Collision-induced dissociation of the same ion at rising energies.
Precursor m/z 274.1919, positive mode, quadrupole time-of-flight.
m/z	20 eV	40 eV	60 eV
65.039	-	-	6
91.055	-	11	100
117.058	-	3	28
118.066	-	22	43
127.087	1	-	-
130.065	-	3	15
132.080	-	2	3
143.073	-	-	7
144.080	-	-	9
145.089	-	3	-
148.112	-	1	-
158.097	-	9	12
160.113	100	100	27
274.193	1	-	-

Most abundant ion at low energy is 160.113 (C11H14N+); at high energy it is 91.055 (C7H7+).
ADDUCT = [M+H]+
FRAGMENTS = 160.113 C11H14N+, 158.097 C11H12N+, 130.065 C9H8N+, 118.066 C8H8N+, 117.058 C8H7N+, 91.055 C7H7+
FORMULA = C16H23N3O
SMILES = C1CCCN1c1ccccc1CN(C)C(=O)C1(N)CC1
